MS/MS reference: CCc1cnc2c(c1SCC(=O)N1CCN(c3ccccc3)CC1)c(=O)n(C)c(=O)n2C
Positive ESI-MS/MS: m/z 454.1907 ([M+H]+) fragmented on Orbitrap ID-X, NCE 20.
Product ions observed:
abundant: 163.1227; 250.0643; 264.0799; 292.0750; 454.1897.
